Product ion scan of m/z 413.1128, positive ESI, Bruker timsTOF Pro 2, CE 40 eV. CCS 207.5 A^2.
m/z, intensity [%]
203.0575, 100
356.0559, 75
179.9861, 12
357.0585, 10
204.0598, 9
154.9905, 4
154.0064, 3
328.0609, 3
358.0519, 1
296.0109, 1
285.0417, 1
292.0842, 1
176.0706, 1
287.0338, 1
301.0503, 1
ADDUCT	[M+H]+
FORMULA	C19H17ClN6O3
SMILES	Cc1c(C(=O)Nc2ccc(Cl)c(C(=O)NC3CC3)c2)cnn1-c1ccc(=O)[nH]n1
